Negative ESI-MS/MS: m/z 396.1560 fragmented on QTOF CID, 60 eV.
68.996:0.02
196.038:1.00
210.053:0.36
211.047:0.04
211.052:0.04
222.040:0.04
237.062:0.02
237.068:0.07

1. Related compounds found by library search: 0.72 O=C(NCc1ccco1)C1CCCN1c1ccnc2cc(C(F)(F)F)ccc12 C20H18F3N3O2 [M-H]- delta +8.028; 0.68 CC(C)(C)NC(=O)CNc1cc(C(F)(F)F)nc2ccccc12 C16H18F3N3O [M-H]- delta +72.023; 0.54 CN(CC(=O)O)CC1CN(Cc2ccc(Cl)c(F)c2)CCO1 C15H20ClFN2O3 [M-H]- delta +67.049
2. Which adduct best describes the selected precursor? [M+HCOO]-
3. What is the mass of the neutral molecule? 351.1558
4. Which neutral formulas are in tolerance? C18H20F3N3O (+5.6 ppm), C16H17N9O (+6.2 ppm), C21H19F2N3 (+8.8 ppm); 53 CHNOPSFCl formulas within 10 ppm
5. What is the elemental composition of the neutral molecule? C18H20F3N3O
6. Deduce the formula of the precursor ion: C19H21F3N3O3-
7. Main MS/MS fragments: 211.047 C10H6F3N2-; 210.053 C11H7F3N-; 196.038 C10H5F3N-
8. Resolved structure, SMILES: CCCNC(=O)C1CCCN1c1cc(C(F)(F)F)nc2ccccc12
